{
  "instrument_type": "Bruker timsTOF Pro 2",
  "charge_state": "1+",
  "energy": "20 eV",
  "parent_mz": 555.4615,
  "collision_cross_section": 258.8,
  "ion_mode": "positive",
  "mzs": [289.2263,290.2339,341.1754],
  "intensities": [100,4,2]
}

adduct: [2M+Na]+
formula: C16H30N2O
